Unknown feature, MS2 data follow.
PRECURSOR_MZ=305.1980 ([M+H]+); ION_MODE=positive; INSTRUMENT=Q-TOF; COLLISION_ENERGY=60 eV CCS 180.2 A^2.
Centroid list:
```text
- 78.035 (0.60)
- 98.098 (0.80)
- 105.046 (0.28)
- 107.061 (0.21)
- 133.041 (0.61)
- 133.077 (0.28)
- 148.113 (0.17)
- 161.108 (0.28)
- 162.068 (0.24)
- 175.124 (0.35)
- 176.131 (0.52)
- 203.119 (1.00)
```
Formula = C16H24N4O2
Name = 2-{N-ethyl-1-[6-(4-methylpiperidin-1-yl)pyridin-3-yl]formamido}acetamide
Smiles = CCN(CC(N)=O)C(=O)c1ccc(N2CCC(C)CC2)nc1
